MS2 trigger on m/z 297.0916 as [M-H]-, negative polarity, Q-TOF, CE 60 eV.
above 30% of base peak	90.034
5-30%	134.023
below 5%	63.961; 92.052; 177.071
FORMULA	C13H18N2O4S
FRAGMENTS	134.023 C7H4NO2-, 90.034 C6H4N-
SMILES	CC1CCCN(S(=O)(=O)Nc2cccc(C(=O)O)c2)C1
NAME	3-{[(3-methylpiperidin-1-yl)sulfonyl]amino}benzoic acid
